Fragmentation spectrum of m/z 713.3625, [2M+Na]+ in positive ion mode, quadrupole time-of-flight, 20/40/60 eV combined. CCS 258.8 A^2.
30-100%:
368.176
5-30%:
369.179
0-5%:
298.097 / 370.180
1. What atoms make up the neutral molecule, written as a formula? C16H25F2N3O3
2. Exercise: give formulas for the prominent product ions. 298.097 C11H15F2N3NaO3+
3. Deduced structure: CCC(CC)c1cc(CNC(=O)N2CCC(F)(F)C(CO)C2)on1
